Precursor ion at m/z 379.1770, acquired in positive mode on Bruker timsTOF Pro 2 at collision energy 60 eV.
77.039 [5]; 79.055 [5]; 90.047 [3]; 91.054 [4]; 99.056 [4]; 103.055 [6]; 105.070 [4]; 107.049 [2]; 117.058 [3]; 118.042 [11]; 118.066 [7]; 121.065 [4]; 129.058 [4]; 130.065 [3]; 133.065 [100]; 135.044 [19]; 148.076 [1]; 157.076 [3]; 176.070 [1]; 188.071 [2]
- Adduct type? [M+H]+
- Candidate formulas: C20H30Cl2F2 (+1.2 ppm), C21H22N4O3 (+1.4 ppm), C13H26F4N4O2S (-4.1 ppm), C21H25ClF2N2 (+6.1 ppm), C13H29F2N2O6P (-9.0 ppm); 89 CHNOPSFCl formulas within 10 ppm
- Predicted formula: C21H22N4O3
- Are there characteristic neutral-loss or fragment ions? 91.054 = benzyl/tropylium, 77.039 = phenyl
- SMILES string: COc1ccc(-c2cnc(CNc3ccccc3CN3CCNC3=O)o2)cc1
